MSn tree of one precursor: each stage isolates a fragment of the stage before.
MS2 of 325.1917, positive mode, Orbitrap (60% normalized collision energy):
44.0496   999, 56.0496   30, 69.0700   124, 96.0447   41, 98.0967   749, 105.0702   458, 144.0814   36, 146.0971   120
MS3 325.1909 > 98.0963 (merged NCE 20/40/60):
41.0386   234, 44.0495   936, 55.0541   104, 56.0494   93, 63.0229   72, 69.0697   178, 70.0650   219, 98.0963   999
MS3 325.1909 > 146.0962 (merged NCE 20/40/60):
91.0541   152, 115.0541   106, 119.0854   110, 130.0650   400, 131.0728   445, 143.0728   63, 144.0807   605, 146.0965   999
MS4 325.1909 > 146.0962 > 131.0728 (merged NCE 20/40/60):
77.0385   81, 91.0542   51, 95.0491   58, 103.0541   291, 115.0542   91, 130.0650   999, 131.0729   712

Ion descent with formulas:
C20H25N2O2+ -(C14H13NO2)-> C6H12N+
C20H25N2O2+ -(C10H13NO2)-> C10H12N+ -(CH3)-> C9H9N+
Q: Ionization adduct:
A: [M+H]+
Q: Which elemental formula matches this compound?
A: C20H24N2O2
Q: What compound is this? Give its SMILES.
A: Cc1cccc(CC(=O)N2CCCC(COc3ccncc3)C2)c1
